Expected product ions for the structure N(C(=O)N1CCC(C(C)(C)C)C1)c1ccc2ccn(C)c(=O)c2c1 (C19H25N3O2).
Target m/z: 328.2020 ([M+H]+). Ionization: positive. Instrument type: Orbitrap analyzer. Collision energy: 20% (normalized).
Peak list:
strong (>30%): 128.1433 201.0659 328.2019
medium (5-30%): 154.1225
